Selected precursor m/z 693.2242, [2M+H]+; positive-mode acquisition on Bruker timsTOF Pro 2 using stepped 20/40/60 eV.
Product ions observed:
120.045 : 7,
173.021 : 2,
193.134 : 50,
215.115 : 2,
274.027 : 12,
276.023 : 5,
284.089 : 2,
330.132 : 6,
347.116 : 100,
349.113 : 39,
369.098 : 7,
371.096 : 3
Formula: C18H19ClN2O3
Groups: amide; phenol; benzene ring; aryl chloride
Smiles: CCN(CC)C(=O)c1cccc(NC(=O)c2cc(Cl)ccc2O)c1
